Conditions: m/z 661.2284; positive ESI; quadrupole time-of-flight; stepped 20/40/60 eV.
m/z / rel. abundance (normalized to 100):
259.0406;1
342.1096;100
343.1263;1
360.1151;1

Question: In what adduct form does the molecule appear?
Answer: [2M+Na]+
Question: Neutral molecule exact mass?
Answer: 319.1200
Question: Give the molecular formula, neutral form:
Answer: C15H18ClN5O
